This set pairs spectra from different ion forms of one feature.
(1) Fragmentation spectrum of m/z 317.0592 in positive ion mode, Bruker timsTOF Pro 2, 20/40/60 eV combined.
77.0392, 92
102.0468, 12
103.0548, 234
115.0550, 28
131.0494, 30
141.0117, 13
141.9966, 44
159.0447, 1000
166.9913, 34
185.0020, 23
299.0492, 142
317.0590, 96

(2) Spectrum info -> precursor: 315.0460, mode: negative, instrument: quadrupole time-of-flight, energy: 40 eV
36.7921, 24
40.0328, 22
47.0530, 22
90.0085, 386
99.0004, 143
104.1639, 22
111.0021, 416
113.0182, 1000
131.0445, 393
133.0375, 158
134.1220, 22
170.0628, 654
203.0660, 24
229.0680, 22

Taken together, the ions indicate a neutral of 316.0519 from 317.0592 as [M+H]+; 316.0533 from 315.0460 as [M-H]-.
- Provide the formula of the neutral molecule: C15H12N2O4S
- What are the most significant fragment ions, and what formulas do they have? from the [M-H]- precursor, 170.0628 C11H8NO-; 113.0182 C4H5N2S-; 111.0021 C4H3N2S-
- Annotated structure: Cc1c(C(=O)NCc2nc(C(=O)O)cs2)oc2ccccc12
